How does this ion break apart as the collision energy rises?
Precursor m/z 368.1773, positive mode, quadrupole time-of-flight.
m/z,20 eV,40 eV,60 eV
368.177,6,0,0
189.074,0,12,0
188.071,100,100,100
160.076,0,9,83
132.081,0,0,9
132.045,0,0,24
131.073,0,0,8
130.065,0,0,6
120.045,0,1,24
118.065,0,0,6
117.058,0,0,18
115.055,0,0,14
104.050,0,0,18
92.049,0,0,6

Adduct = [M+H]+
Formula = C21H22FN3O2
Smiles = O=C(c1ccc(N2CCCC2=O)cc1)N1CCN(c2ccccc2F)CC1
